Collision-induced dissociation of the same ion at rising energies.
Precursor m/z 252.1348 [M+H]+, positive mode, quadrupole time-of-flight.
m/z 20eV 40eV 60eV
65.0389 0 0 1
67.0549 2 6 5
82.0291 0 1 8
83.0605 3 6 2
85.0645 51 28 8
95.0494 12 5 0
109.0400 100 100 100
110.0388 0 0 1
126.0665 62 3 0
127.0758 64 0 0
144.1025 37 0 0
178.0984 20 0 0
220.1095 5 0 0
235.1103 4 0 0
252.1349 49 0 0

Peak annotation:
178.0984 C9H12N3O+, 144.1025 C7H14NO2+, 127.0758 C7H11O2+, 126.0665 C5H8N3O+, 109.0400 C5H5N2O+, 95.0494 C6H7O+, 85.0645 C5H9O+
Neutral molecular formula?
C12H17N3O3
2D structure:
C(=O)(NC(CC(=O)OC)C1CC1)c1cn[nH]c1C
Compound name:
methyl 3-cyclopropyl-3-[(5-methyl-1H-pyrazol-4-yl)formamido]propanoate
